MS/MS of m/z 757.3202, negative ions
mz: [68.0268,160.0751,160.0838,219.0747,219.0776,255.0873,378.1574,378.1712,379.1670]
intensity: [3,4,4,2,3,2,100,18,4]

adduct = [2M-H]-
formula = C20H21N5O3
fragments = 378.1574 C20H20N5O3-, 219.0776 C11H11N2O3-, 160.0751 C10H10NO-
groups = amide, methoxy, benzene ring
smiles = COc1cccc(NC(=O)CN(C)C(=O)c2ccc(Cn3cncn3)cc2)c1
instrument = Bruker timsTOF Pro 2
collision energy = stepped 20/40/60 eV
ccs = 265.3
